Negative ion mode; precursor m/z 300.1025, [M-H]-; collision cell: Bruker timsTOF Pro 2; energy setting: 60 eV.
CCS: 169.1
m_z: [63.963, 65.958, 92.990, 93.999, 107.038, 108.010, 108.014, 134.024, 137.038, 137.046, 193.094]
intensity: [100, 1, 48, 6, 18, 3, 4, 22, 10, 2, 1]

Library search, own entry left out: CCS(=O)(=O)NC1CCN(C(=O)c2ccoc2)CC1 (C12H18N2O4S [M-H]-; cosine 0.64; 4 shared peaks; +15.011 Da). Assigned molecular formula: C12H19N3O4S. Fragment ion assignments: 134.024 C7H4NO2-, 92.990 CH3NO2S-, 63.963 O2S-. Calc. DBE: 5. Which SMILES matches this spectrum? COc1cccc(NC(=O)CN(C)S(=O)(=O)N(C)C)c1. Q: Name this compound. 2-[(dimethylsulfamoyl)(methyl)amino]-N-(3-methoxyphenyl)acetamide.
